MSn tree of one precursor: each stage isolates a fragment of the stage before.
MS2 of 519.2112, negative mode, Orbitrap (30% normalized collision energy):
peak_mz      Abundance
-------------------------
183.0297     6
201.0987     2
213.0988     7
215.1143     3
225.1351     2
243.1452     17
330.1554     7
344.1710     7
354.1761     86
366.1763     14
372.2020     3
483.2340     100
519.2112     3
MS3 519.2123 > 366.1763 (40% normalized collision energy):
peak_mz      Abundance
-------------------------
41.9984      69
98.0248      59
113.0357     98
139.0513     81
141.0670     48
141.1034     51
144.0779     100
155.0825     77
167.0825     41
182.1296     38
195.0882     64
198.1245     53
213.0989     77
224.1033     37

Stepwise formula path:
C24H32ClN6O5- -(C8H8ClN)-> C16H24N5O5-
What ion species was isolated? [M+Cl]-
Formula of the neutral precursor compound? C24H32N6O5
Best-matching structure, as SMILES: CC1NC(=O)CNC(=O)C(C(C)C)NC(=O)C(C)NC(=O)C(Cc2c[nH]c3ccccc23)NC1=O
Structure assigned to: 9-(1H-indol-3-ylmethyl)-6,12-dimethyl-3-propan-2-yl-1,4,7,10,13-pentazacyclopentadecane-2,5,8,11,14-pentone
